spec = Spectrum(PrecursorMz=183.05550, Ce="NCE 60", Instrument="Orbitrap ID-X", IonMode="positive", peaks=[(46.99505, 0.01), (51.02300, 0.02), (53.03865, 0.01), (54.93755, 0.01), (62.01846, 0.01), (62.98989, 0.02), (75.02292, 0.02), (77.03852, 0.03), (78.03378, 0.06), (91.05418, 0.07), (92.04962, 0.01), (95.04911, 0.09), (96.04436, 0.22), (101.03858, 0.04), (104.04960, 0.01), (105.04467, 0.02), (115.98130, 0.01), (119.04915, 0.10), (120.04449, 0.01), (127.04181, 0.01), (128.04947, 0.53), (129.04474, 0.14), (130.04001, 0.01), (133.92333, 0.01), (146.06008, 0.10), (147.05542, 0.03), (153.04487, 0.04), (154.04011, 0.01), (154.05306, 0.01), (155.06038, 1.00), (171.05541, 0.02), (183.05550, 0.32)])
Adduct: [M+H]+
Neutral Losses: CO (carbon monoxide) to 155.06038; CH2O (formaldehyde) to 153.04487
Formula: C11H6N2O
Groups: ketone; pyridine
Smiles: O=C1c2ncccc2-c2cccnc21
Name: 1,8-Diazafluoren-9-one
